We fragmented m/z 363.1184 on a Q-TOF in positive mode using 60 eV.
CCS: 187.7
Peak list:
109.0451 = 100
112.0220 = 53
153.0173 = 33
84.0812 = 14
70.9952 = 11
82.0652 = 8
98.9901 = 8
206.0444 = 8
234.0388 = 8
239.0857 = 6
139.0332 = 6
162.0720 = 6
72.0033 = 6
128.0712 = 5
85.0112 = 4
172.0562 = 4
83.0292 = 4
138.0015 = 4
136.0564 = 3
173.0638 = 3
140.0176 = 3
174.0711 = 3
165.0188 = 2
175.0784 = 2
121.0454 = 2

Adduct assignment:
[M+H]+
Which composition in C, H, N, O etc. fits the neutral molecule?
C18H19FN2O3S
functional_groups:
carboxylic acid; amide; benzene ring; pyrrolidine; thiazole; aryl fluoride
Output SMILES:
s1c(Cc2ccc(F)cc2)nc(C)c1C(=O)N1CCC(C)(C(=O)O)C1
